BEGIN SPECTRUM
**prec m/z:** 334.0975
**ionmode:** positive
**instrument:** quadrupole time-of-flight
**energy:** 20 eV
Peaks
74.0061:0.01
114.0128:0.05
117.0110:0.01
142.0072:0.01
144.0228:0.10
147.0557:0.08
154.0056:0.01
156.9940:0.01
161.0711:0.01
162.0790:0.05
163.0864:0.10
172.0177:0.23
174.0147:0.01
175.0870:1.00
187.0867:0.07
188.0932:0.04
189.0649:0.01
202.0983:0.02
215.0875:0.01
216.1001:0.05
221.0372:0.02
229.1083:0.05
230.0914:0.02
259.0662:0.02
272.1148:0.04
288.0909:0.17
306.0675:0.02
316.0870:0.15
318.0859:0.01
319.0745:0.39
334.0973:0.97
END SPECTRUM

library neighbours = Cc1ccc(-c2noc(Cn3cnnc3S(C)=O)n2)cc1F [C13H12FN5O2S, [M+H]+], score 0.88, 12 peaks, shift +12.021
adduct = [M+H]+
neutral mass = 333.0896
formula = C14H15N5O3S
name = 3-(4-ethoxyphenyl)-5-[(3-methanesulfinyl-4H-1,2,4-triazol-4-yl)methyl]-1,2,4-oxadiazole
smiles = O=S(C)c1nncn1Cc1nc(-c2ccc(OCC)cc2)no1
